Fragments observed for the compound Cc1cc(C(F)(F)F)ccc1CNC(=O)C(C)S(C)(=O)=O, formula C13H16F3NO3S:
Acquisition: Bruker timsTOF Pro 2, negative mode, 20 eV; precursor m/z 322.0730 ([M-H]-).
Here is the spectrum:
• 107.0173(100%) "C3H7O2S-"
• 214.0483(36%) "C10H7F3NO-"
• 322.0731(28%) "C13H15F3NO3S-"
• 78.9861(16%) "CH3O2S-"
• 186.0536(13%) "C9H7F3N-"
• 91.9931(3%)
Collision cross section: 170.2
